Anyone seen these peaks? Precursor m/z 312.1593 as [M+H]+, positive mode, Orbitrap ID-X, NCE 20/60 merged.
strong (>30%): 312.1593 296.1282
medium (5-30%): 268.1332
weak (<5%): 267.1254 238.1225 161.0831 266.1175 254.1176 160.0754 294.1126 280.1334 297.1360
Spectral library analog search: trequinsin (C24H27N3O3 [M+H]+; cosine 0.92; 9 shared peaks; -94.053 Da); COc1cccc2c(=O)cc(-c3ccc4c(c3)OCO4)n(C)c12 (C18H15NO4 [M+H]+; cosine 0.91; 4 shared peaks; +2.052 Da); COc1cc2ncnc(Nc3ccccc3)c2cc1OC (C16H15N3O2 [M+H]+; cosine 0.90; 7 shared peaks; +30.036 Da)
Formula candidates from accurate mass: C19H21NO3 (-0.4 ppm), C9H19F2N7O3 (+0.9 ppm), C12H18FN7O2 (+4.6 ppm); 16 CHNOPSFCl formulas within 5 ppm
MolecularFormula: C19H21NO3
Assign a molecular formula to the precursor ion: C19H22NO3+
Assign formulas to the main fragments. 296.1282 C18H18NO3+, 268.1332 C17H18NO2+
Degree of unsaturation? 10
What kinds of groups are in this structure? methoxy; benzene ring
State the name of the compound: 1-(3,4-dimethoxybenzyl)-6-methoxy-3,4-dihydroisoquinoline
Resolved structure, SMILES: N1=C(Cc2ccc(OC)c(OC)c2)c2ccc(OC)cc2CC1
